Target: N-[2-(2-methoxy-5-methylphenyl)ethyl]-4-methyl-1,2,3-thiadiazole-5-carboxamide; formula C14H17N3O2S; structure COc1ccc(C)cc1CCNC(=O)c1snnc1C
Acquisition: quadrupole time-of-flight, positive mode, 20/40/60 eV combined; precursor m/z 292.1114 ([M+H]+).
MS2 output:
> 30 %:
101.017; 149.097; 292.112
5–30 %:
91.055; 117.070; 119.086; 134.073; 192.102
≤ 5 %:
77.039; 103.055; 104.062; 115.054
